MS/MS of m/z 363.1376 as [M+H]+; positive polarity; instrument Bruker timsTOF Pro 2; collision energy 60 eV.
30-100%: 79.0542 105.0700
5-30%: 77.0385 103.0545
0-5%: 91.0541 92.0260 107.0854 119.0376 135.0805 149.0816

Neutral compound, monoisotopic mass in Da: 362.1300. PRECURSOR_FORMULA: C18H23N2O4S+. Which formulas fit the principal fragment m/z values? 105.0700 C8H9+, 79.0542 C6H7+, 77.0385 C6H5+. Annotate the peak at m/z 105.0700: C8H9+. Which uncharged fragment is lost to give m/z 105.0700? C10H14N2O4S. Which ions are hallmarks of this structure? 91.0541 = benzyl/tropylium, 77.0385 = phenyl. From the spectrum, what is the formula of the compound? C18H22N2O4S. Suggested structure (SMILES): COc1ccc(C)cc1CN(C)C(=O)c1ccccc1NS(C)(=O)=O.
